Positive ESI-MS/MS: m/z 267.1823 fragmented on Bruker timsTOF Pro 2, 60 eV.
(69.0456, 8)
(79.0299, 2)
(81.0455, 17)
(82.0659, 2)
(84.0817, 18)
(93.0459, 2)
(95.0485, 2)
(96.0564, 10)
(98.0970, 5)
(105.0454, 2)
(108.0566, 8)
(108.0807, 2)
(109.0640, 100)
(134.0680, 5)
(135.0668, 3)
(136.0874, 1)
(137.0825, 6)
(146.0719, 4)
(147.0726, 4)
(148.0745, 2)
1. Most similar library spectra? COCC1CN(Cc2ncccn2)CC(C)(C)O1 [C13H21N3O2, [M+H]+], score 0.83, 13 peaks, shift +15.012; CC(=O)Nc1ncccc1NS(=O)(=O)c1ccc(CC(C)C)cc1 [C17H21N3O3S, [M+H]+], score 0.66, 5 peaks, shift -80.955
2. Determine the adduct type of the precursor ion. [M+H]+
3. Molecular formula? C13H22N4O2
4. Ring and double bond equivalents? 5
5. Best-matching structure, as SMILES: COCC1CN(Cc2nccc(N)n2)CC(C)(C)O1
